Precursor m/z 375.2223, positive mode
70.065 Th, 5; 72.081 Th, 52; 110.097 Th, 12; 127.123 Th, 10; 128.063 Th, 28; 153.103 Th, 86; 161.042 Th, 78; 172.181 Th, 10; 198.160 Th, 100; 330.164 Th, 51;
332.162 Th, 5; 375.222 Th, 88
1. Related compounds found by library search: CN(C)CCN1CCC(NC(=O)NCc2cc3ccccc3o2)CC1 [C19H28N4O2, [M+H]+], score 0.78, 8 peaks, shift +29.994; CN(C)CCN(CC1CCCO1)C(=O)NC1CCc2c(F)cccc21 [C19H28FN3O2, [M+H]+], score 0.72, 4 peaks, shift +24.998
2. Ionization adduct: [M+H]+
3. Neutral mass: 374.2140
4. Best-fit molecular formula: C20H30N4OS
5. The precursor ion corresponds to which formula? C20H31N4OS+
6. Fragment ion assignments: 330.164 C18H24N3OS+; 198.160 C10H20N3O+; 161.042 C10H9S+; 153.103 C8H13N2O+; 72.081 C4H10N+
7. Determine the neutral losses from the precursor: C2H7N (dimethylamine or ethylamine) to 330.164
8. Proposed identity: 3-[1-(1-benzothiophen-2-yl)ethyl]-1-{1-[2-(dimethylamino)ethyl]piperidin-4-yl}urea
9. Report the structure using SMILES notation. CC(NC(=O)NC1CCN(CCN(C)C)CC1)c1cc2ccccc2s1
10. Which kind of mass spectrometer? Bruker timsTOF Pro 2
11. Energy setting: 20/40/60 eV combined
12. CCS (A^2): 189.5
